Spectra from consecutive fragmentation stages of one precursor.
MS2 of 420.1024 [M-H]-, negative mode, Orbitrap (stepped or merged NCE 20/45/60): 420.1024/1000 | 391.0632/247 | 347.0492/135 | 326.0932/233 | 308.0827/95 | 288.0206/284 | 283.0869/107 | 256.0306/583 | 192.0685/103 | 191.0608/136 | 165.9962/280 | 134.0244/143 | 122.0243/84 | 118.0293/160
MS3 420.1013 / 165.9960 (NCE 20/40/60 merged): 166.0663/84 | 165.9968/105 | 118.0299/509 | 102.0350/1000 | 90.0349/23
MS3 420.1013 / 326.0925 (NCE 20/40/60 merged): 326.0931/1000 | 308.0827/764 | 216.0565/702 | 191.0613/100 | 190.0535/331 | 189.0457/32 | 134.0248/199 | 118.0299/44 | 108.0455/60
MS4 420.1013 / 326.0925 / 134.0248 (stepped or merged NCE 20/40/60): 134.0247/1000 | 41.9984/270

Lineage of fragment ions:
C22H18N3O4S-, minus C15H14N2O2 gives C7H4NO2S-
Question: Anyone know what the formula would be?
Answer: C22H19N3O4S
Question: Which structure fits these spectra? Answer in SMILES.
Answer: CCOc1ccccc1NC(=O)c1cccc(NS(=O)(=O)c2ccc(C#N)cc2)c1
